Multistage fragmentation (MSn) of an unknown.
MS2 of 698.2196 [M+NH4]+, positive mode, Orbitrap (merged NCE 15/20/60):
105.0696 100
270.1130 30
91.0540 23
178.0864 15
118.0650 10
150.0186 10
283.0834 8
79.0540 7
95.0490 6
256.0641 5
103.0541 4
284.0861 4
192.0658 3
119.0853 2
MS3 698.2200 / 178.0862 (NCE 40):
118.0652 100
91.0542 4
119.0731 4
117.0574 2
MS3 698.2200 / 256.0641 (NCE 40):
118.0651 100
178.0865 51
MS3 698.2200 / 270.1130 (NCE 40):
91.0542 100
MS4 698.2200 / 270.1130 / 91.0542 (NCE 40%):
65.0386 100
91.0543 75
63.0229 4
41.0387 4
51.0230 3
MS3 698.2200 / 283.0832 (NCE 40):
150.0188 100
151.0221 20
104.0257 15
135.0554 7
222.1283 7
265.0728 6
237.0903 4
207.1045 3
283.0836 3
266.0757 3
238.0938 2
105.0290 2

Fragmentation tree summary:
C34H40N3O9S2+, minus C24H28N2O7S2 gives C10H12NO2+
C34H40N3O9S2+, minus C23H26N2O5S gives C11H14NO4S+
C34H40N3O9S2+, minus C18H24N2O6S2 gives C16H16NO3+, minus C9H9NO3 gives C7H7+
{"formula": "C34H36N2O9S2", "name": "PTP1B-IN-2", "smiles": "COC(=O)CN(c1ccc(CN(c2ccc(OCc3ccc(C)cc3)c(C(=O)OC)c2)S(=O)(=O)Cc2ccccc2)cc1)S(C)(=O)=O"}
